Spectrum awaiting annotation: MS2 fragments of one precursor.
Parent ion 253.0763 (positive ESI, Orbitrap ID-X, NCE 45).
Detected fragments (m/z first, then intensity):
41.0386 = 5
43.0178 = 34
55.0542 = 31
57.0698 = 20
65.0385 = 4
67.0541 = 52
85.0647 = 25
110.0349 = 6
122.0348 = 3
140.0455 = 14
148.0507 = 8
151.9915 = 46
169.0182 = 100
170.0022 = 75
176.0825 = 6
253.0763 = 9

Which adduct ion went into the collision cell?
[M+H]+
Neutral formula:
C10H12N4O2S
List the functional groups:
imidazole, pyrimidine
Give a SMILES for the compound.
O=c1[nH]c(=S)n(CC2CCCO2)c2nc[nH]c12
